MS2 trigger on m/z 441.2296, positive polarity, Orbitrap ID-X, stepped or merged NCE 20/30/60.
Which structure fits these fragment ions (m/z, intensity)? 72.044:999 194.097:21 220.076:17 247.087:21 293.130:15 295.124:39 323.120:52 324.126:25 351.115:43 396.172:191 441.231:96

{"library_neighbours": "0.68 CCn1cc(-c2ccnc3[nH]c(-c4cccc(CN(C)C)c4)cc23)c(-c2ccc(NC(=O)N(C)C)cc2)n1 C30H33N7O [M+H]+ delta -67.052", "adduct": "[M+H]+", "formula": "C27H28N4O2", "fragments": "396.172 C25H22N3O2+, 351.115 C23H15N2O2+, 323.120 C22H15N2O+, 295.124 C21H15N2+, 72.044 C3H6NO+", "rdbe": "16", "smiles": "CN(C)Cc1cccc(N=C(c2ccccc2)c2c(O)[nH]c3cc(C(=O)N(C)C)ccc23)c1"}
